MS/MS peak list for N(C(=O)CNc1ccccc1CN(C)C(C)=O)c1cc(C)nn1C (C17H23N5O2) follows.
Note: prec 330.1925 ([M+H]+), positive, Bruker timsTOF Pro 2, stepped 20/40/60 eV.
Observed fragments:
big peaks: 91.055 [C7H7+]	124.088 [C6H10N3+]	138.067 [C6H8N3O+]	226.098 [C13H12N3O+]	257.140 [C14H17N4O+]. mid-size peaks: 106.066 [C7H8N+]	112.088 [C5H10N3+]	118.066 [C8H8N+]	120.082 [C8H10N+]	128.051 [C9H6N+]	134.061 [C8H8NO+]	157.077 [C10H9N2+]	183.080	185.072 [C11H9N2O+]	198.103	229.145 [C13H17N4+].
